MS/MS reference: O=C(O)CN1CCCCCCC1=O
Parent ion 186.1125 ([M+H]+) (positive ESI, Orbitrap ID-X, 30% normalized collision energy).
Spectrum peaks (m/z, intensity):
strong (>30%): 112.112 [C7H14N+] 140.107 [C8H14NO+]
medium (5-30%): 44.049 [C2H6N+] 55.054 [C4H7+] 58.028 [C2H4NO+] 83.085 [C6H11+] 93.069 [C7H9+] 95.085 [C7H11+] 96.080 [C6H10N+] 168.102 [C9H14NO2+]
weak (<5%): 42.034 [C2H4N+] 70.065 [C4H8N+] 76.039 [C2H6NO2+] 81.070 [C6H9+] 99.080 [C6H11O+]
